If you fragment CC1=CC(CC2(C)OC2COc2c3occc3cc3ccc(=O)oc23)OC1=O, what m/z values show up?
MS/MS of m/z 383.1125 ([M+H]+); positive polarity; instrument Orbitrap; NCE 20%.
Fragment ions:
strong (>30%): 135.0807 [C9H11O+] 163.0757 [C10H11O2+] 203.0343 [C11H7O4+]
medium (5-30%): 136.0886 [C9H12O+] 145.0650 [C10H9O+] 181.0865 [C10H13O3+] 215.0347 [C12H7O4+] 337.1068 [C20H17O5+] 347.0919 [C21H15O5+] 365.1025 [C21H17O6+] 383.1130 [C21H19O7+]
weak (<5%): 107.0856 [C8H11+]
